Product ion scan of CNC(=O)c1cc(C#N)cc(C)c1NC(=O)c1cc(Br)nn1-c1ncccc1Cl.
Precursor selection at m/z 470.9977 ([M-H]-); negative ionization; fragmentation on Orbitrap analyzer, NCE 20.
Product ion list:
ms2 <- data.frame(mz = c(78.9186, 144.9403, 201.9615, 214.0615, 341.9983, 377.9986, 435.0202),
  intensity = c(46, 54, 999, 123, 31, 51, 33),
  assignment = c("Br-", "C3H2BrN2-", NA, "C11H8N3O2-", "C14H9BrN5O-", "C17H9BrN5O-", "C19H12BrN6O2-"))
